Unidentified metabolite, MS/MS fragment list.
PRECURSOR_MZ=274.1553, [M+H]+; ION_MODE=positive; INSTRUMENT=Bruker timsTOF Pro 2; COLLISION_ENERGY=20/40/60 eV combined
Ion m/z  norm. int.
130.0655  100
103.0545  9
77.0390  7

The [M+H]+ assignment implies a neutral mass of 274.1553 - 1.0073 = 273.1480 Da.
Filtering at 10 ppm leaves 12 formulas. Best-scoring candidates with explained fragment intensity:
C15H19N3O2 +1.1 ppm, 100%
C8H19N9S -1.4 ppm, 14%
C12H20FN3O3 -3.1 ppm, 6%
C10H20ClN7 +4.2 ppm, 6%
C8H16FN9O +6.7 ppm, 100%
Tie-break: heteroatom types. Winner C15H19N3O2 (+1.1 ppm, RDBE 8); runner-up C8H16FN9O needs more element kinds.
Diagnostic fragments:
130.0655 C9H8N+, loss of C6H12N2O2
77.0390 C6H5+, loss of C9H15N3O2; phenyl
Interpreted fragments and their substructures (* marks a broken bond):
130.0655 *Cc1cccc2cc[nH]c12
Everything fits (2R,3S)-4-[(1H-indol-7-yl)methyl]-2-methylmorpholine-3-carboxamide, C15H19N3O2, SMILES CC1OCCN(Cc2cccc3cc[nH]c23)C1C(N)=O.
